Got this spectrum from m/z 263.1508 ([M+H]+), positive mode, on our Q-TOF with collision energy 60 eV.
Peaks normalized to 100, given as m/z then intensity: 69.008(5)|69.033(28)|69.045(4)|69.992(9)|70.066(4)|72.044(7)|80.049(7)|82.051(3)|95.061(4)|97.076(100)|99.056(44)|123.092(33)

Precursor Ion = C13H19N4O2+
Fragments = 123.092 C7H11N2+, 99.056 C4H7N2O+, 97.076 C5H9N2+, 80.049 C5H6N+, 69.033 C4H5O+
Formula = C13H18N4O2
Rdbe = 7
Name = 3-(3,5-dimethyl-1H-pyrazol-1-yl)-N-(5-methyl-1,2-oxazol-3-yl)butanamide
Smiles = Cc1cc(C)n(C(C)CC(=O)Nc2cc(C)on2)n1
